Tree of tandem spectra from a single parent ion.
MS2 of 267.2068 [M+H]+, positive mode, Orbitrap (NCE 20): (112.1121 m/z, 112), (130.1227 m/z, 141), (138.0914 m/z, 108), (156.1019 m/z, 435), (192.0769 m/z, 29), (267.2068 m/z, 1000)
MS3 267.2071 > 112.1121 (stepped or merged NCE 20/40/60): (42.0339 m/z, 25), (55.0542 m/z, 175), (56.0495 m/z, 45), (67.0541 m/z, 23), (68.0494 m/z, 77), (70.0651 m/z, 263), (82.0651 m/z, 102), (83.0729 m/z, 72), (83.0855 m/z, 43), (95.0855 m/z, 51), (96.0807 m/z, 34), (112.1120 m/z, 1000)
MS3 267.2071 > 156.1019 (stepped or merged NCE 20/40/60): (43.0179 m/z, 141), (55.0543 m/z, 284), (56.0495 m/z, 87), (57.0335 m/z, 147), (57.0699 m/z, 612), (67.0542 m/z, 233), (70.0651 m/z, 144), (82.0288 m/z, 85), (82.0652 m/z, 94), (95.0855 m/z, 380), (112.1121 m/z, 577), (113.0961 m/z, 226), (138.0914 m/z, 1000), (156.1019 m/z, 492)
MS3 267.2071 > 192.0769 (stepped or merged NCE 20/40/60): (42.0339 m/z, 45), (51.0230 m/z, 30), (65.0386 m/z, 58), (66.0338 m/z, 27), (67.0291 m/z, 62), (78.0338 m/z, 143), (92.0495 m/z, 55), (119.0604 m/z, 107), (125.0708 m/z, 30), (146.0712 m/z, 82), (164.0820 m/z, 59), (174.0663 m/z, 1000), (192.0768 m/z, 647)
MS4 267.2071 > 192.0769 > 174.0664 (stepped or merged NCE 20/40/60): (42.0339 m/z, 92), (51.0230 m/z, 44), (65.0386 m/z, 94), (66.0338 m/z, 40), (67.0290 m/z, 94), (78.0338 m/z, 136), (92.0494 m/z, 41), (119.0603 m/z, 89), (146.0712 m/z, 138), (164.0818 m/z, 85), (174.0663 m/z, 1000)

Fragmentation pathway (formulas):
C15H27N2O2+ -(C8H13NO2)-> C7H14N+
C15H27N2O2+ -(C7H13N)-> C8H14NO2+
1. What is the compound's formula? C15H26N2O2
2. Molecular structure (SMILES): CC1(C)CN(C(=O)NCC2=CCCCC2)CCC1O
